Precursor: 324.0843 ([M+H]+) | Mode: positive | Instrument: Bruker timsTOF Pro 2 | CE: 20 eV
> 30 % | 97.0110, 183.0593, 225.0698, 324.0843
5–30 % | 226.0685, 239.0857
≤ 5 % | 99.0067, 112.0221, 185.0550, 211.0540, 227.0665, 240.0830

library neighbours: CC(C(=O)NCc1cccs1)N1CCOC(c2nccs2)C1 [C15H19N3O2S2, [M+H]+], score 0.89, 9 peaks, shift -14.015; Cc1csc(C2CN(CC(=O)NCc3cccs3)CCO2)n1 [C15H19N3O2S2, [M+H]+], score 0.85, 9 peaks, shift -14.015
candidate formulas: C9H20F2NO5PS (+0.7 ppm), C14H17N3O2S2 (+2.5 ppm), C13H13F4NO4 (-3.2 ppm), C13H19ClFNO3S (+3.7 ppm), C14H12ClF2N5 (+6.5 ppm); 72 CHNOPSFCl formulas within 10 ppm
formula: C14H17N3O2S2
precursor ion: C14H18N3O2S2+
fragments: 239.0857 C11H15N2O2S+; 225.0698 C10H13N2O2S+; 183.0593 C8H11N2OS+; 112.0221 C5H6NS+; 97.0110 C5H5S+
smiles: O=C(CN1CCOC(c2nccs2)C1)NCc1cccs1
